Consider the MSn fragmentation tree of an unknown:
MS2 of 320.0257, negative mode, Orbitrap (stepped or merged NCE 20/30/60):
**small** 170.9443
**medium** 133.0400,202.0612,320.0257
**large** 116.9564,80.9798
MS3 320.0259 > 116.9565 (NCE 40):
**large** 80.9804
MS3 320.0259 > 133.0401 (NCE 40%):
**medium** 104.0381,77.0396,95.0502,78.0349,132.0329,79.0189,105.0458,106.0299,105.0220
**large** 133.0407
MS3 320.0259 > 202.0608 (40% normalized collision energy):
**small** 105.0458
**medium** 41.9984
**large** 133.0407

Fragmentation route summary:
C14H11ClN3O2S- -(C10H9N3O2)-> C4H2ClS-
C14H11ClN3O2S- -(C7H6ClNOS)-> C7H5N2O-
C14H11ClN3O2S- -(C4H3ClS)-> C10H8N3O2-
- What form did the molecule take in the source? [M-H]-
- Formula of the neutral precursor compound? C14H12ClN3O2S
- Can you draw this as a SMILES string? O=C(NCCn1cc(-c2ccoc2)cn1)c1ccc(Cl)s1
